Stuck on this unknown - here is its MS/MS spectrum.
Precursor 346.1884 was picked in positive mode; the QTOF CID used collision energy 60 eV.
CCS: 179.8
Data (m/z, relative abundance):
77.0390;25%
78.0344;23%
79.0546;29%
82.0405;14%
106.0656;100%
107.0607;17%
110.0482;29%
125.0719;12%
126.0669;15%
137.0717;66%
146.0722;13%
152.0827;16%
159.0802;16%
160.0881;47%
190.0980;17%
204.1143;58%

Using [M+H]+, the arithmetic 346.1884 - 1.0073 gives 345.1811 Da for M.
Mass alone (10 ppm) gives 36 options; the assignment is C17H23N5O3, error +3.0 ppm, RDBE 9.
Reading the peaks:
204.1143 C11H14N3O+, loss of C6H10N2O2
190.0980 C10H12N3O+, loss of C7H12N2O2
160.0881 C9H10N3+, loss of C8H14N2O3
152.0827 C7H10N3O+, loss of C10H14N2O2
137.0717 C7H9N2O+, loss of C10H15N3O2
107.0607 C6H7N2+, loss of C11H17N3O3
79.0546 C6H7+, loss of C11H17N5O3
78.0344 C5H4N+, loss of C12H20N4O3
77.0390 C6H5+, loss of C11H19N5O3
Assigned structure n1nc(C2CC(O)C(CNc3ncccc3OC)C2)n2c1COCC2; molecular formula C17H23N5O3.
